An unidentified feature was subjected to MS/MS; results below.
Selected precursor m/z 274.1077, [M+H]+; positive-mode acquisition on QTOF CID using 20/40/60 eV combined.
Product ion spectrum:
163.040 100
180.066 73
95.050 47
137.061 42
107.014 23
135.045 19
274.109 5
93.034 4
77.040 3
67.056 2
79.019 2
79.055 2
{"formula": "C15H15NO4", "smiles": "O=C(NCCc1ccco1)c1ccc2c(c1)OCCO2"}
